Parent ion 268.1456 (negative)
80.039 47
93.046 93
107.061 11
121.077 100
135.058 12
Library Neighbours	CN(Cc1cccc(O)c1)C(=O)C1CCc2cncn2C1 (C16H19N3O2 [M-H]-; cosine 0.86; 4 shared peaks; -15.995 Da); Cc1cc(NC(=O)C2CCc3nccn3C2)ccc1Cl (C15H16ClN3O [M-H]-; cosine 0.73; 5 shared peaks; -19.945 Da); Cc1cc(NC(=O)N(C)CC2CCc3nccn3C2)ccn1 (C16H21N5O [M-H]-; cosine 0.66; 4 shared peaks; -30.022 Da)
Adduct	[M-H]-
Formula	C16H19N3O
Precursor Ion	C16H18N3O-
Smiles	C1CC(C(=O)NCc2cccc(C)c2)Cn2cncc21
Instrument	Bruker timsTOF Pro 2
Collision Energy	40 eV
Ccs	171.6
